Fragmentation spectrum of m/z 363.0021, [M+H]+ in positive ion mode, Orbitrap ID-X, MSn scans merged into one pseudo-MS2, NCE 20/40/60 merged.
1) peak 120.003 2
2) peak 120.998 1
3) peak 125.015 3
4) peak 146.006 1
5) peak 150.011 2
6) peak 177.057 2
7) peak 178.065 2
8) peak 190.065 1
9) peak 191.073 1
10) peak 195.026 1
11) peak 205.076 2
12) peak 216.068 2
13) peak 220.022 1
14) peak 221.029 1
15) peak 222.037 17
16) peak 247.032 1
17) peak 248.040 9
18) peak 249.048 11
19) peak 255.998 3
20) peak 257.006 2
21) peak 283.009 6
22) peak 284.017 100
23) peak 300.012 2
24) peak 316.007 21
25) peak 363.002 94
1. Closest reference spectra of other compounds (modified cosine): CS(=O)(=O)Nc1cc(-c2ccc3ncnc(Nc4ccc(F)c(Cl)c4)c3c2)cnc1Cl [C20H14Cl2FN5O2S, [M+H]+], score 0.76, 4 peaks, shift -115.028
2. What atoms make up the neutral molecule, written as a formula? C16H11ClN2O2S2
3. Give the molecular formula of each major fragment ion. 284.017 C15H9ClN2S+; 283.009 C15H8ClN2S+; 249.048 C15H9N2S+; 248.040 C15H8N2S+
4. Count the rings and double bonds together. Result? 12
5. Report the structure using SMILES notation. CS(=O)(=O)c1ccc2c(c1)sc1nc(-c3ccc(Cl)cc3)cn12
